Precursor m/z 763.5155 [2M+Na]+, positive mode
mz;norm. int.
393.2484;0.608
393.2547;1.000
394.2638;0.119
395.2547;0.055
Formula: C23H34N2O2
Instrument: Bruker timsTOF Pro 2
Collision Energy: 40 eV
Ccs: 288.8
